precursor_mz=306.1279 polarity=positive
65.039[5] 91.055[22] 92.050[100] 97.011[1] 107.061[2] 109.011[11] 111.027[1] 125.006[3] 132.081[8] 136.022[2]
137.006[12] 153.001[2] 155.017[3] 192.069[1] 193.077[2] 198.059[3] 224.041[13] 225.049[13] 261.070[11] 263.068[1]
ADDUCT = [M+H]+
FORMULA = C15H19N3O2S
DIAGNOSTIC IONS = 91.055 = benzyl/tropylium
SMILES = CN(C)S(=O)(=O)c1ccccc1CNCc1ccccn1
INSTRUMENT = Bruker timsTOF Pro 2
COLLISION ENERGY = 40 eV
CCS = 166.9
